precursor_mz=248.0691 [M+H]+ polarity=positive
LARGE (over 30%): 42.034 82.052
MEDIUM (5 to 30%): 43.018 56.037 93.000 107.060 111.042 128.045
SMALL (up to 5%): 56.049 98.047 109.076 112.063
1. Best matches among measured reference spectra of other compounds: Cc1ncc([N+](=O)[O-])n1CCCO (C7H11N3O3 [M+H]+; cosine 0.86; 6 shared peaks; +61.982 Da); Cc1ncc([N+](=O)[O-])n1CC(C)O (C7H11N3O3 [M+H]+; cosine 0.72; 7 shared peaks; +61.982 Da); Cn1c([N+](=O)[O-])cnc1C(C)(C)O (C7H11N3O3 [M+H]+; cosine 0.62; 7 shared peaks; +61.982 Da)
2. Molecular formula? C8H13N3O4S
3. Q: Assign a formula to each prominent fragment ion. 128.045 C4H6N3O2+; 111.042 C4H5N3O+; 109.076 C6H9N2+; 107.060 C6H7N2+; 93.000 C2H5O2S+; 82.052 C4H6N2+
4. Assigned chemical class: Organoheterocyclic compounds > Azoles > Imidazoles
5. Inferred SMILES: O=S(=O)(CC)CCn1c([N+](=O)[O-])cnc1C
6. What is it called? tinidazole
7. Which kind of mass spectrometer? Orbitrap ID-X
8. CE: 60% (normalized)
